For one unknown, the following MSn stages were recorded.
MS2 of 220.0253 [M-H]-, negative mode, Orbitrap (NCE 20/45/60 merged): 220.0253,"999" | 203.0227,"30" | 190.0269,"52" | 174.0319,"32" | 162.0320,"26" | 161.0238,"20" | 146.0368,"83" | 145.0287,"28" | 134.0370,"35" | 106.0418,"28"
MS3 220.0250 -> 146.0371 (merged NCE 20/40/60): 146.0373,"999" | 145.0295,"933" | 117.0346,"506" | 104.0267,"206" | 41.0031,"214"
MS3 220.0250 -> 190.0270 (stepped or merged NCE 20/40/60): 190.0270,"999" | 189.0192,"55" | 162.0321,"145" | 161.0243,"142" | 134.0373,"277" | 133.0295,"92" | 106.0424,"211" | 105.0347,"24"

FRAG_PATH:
C10H6NO5- -(CNO3)-> C9H6O2-
C10H6NO5- -(NO)-> C10H6O4-
Top-ranked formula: C10H7NO5. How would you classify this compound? Phenylpropanoids and polyketides > Coumarins and derivatives. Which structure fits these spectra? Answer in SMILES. c12ccc(O)c([N+](=O)[O-])c1oc(=O)cc2C.
